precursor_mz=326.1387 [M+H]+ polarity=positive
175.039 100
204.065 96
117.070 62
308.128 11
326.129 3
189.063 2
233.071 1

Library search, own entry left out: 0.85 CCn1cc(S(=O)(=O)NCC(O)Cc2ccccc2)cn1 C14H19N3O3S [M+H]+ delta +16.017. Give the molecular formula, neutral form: C19H19NO4. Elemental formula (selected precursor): C19H20NO4+. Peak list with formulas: 308.128 C19H18NO3+; 204.065 C11H10NO3+; 175.039 C10H7O3+; 117.070 C9H9+. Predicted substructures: amide, alcohol, methoxy, benzene ring, furan. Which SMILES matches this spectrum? COc1cccc2cc(C(=O)NCCC(O)c3ccccc3)oc12. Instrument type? Orbitrap ID-X. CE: NCE 20%.
